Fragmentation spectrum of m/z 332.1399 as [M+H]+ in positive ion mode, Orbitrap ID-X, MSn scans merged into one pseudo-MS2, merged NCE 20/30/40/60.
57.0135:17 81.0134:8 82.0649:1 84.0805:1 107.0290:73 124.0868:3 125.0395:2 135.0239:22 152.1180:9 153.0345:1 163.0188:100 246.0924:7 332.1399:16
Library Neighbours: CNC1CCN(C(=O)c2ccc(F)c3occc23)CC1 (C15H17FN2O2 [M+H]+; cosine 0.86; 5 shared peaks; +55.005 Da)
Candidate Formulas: C12H19ClFN7O (+0.8 ppm), C17H18FN3O3 (-1.8 ppm), C19H22ClNO2 (-3.9 ppm); 30 CHNOPSFCl formulas within 5 ppm
Formula: C17H18FN3O3
Fragments: 163.0188 C9H4FO2+, 135.0239 C8H4FO+, 107.0290 C7H4F+
Smiles: O=C(c1cc(F)cc2ccoc12)N1CCC(N2CCNC2=O)CC1
